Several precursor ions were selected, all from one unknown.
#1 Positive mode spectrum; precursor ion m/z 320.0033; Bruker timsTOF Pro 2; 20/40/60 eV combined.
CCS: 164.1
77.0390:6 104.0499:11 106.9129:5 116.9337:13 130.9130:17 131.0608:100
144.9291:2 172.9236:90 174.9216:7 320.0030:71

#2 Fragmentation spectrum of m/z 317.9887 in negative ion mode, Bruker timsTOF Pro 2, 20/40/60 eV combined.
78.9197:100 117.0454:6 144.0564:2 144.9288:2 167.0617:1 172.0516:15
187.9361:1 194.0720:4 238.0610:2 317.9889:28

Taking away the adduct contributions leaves 318.9960 from 320.0033 as [M+H]+, 318.9960 from 317.9887 as [M-H]-.
{"formula": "C13H10BrN3O2", "fragments": "from the [M-H]- precursor, 194.0720 C12H8N3-; 172.0516 C9H6N3O-; 117.0454 C7H5N2-; 78.9197 Br-", "smiles": "O=C(NCc1nc2ccccc2[nH]1)c1ccoc1Br"}
